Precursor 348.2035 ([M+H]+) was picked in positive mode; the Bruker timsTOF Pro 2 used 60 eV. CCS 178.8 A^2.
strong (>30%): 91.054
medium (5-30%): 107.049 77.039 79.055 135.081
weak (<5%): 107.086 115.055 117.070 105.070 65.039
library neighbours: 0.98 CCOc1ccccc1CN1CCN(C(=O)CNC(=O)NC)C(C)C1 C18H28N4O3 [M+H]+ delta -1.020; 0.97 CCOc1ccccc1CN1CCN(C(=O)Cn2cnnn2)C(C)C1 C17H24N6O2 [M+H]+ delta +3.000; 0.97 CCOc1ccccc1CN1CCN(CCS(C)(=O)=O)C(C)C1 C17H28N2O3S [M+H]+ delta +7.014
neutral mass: 347.1957
formula: C17H25N5O3
fragments: 107.049 C7H7O+, 91.054 C7H7+, 77.039 C6H5+
smiles: n1(Cc2ccccc2OCC)nnnc1N1CCC(CO)(OC)CC1
name: (1-{1-[(2-ethoxyphenyl)methyl]-1H-1,2,3,4-tetrazol-5-yl}-4-methoxypiperidin-4-yl)methanol
